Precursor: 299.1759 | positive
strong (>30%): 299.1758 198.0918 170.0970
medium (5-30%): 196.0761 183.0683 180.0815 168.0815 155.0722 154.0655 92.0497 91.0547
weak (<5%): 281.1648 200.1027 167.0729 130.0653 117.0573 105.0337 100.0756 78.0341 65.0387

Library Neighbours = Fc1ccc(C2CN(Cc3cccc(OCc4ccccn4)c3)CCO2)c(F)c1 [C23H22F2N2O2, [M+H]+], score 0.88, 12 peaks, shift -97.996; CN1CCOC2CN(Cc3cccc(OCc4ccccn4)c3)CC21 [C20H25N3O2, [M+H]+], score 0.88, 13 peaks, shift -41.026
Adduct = [M+H]+
Candidate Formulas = C18H22N2O2 (+1.7 ppm), C10H26N4O4S (+3.8 ppm), C10H27ClN6S (-6.8 ppm), C11H27N2O5P (+9.6 ppm); 25 CHNOPSFCl formulas within 10 ppm
Formula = C18H22N2O2
Precursor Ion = C18H23N2O2+
Diagnostic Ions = 91.0547 = benzyl/tropylium
Rdbe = 9
Groups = alcohol, tertiary amine, benzene ring, pyridine, pyrrolidine
Smiles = OCC1CCCN1Cc1cccc(OCc2ccccn2)c1
Instrument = Bruker timsTOF Pro 2
Collision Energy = 20/40/60 eV combined
Ccs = 164.1
